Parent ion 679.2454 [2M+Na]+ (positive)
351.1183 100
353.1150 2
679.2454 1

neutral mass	328.1279
formula	C15H24N2O2S2
instrument	Bruker timsTOF Pro 2
collision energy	20 eV
ccs	268.9
